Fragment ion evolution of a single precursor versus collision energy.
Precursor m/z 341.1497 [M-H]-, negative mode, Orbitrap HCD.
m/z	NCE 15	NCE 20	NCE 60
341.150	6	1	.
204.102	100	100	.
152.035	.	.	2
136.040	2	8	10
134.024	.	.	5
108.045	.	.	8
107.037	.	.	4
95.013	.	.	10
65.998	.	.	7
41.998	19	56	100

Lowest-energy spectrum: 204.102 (C12H14NO2-) on top. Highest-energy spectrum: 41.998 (CNO-) on top.
{"fragments": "204.102 C12H14NO2-; 136.040 C7H6NO2-; 95.013 C5H3O2-; 41.998 CNO-", "formula": "C19H22N2O4", "smiles": "CC(O)(CCc1ccccc1)CNC(=O)Nc1ccc2c(c1)OCO2"}
